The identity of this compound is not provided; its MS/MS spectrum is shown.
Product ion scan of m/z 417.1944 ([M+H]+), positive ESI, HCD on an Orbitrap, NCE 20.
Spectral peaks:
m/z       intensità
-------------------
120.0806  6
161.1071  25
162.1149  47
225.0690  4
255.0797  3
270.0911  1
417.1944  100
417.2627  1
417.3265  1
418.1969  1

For [M+H]+ the neutral molecule weighs 417.1944 - 1.0073 = 416.1871.
The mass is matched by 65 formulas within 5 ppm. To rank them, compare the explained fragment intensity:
C13H24N10O6 -2.2 ppm, 99%
C21H28N4O3S -2.6 ppm, 99%
C15H29N8O2PS -0.1 ppm, 96%
C22H21FN8 -0.5 ppm, 96%
C16H29ClN8OS -0.6 ppm, 96%
Fragments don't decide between C21H28N4O3S and C13H24N10O6 here. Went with C21H28N4O3S (-2.6 ppm, RDBE 10).
Major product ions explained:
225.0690 C10H13N2O2S+, loss of C11H16N2O
162.1149 C10H14N2+, loss of C11H15N2O3S
161.1071 C10H13N2+, loss of C11H16N2O3S
120.0806 C8H10N+, loss of C13H19N3O3S
The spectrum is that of 2-(2-METHYLPROPYL)-7-[(4-PHENYLPIPERAZIN-1-YL)SULFONYL]-1H,2H,3H,4H-PYRROLO[1,2-A]PYRAZIN-1-ONE, C21H28N4O3S, SMILES CC(C)CN1CCn2cc(S(=O)(=O)N3CCN(c4ccccc4)CC3)cc2C1=O.
